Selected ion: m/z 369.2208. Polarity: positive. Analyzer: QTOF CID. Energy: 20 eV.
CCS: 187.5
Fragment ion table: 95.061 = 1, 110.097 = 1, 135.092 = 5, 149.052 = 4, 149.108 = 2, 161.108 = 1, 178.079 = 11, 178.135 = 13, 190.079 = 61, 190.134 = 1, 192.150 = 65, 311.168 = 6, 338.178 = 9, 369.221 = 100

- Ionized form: [M+H]+
- Which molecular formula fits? C20H25FN6
- What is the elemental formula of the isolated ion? C20H26FN6+
- Annotated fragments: 192.150 C11H18N3+, 190.079 C10H9FN3+, 178.135 C10H16N3+
- Annotated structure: CN(CC1CCCN(C)C1c1cnn(C)c1)c1ncnc2c(F)cccc12
